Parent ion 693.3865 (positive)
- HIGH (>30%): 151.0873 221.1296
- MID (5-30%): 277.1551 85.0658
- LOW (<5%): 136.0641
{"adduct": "[2M+H]+", "neutral_mass": "346.1893", "formula": "C19H26N2O4", "fragments": "277.1551 C15H21N2O3+; 221.1296 C12H17N2O2+; 151.0873 C8H11N2O+; 136.0641 C7H8N2O+; 85.0658 C5H9O+", "smiles": "CN1C(=O)C(C)(C)COc2ccc(NC(=O)CC3CCCCO3)cc21", "instrument": "Bruker timsTOF Pro 2", "collision_energy": "60 eV", "ccs": "264.1"}
